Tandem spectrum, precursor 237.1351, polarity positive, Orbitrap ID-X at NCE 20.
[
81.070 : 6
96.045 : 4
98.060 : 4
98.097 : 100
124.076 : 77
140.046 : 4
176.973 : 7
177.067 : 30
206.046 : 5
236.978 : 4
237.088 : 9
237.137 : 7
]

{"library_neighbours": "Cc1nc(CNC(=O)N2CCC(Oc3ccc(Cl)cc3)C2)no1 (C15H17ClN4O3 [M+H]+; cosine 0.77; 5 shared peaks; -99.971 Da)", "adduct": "[M+H-H2O]+", "formula": "C11H18N4O3", "rdbe": "5", "groups": "alcohol; urea; piperidine", "smiles": "Cc1nc(CNC(=O)N2CCCC(C)(O)C2)no1"}
